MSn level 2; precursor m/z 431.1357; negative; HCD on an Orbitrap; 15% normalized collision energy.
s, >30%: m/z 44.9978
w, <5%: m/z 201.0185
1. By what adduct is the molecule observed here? [M+HCOO]-
2. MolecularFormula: C21H22O7
3. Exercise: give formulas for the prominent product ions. 201.0185 C11H5O4-, 44.9978 CHO2-
4. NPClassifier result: Shikimates and Phenylpropanoids; Coumarins; Furocoumarins
5. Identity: Ostruthol
6. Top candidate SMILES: CC=C(C)C(=O)OC(COc1c2ccoc2cc2oc(=O)ccc12)C(C)(C)O
7. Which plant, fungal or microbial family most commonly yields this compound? Apiaceae
